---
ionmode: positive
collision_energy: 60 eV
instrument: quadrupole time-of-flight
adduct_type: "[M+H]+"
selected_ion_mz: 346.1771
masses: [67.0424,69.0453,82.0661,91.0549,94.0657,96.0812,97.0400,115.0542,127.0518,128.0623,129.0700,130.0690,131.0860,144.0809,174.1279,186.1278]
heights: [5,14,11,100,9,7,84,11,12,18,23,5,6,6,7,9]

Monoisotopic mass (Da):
345.1689
Formula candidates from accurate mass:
C18H23N3O4 (+2.8 ppm), C16H25F2N3OS (+3.4 ppm), C10H28ClN7O2S (-4.5 ppm), C14H27F3NO3P (+5.1 ppm), C18H26ClF2NO (+7.9 ppm); 48 CHNOPSFCl formulas within 10 ppm
Empirical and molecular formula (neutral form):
C18H23N3O4
Label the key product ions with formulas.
129.0700 C10H9+, 97.0400 C4H5N2O+, 91.0549 C7H7+
If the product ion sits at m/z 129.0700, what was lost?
C8H15N3O4
SMILES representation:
Cc1noc(COCC(=O)N2CCCC(CO)(c3ccccc3)C2)n1
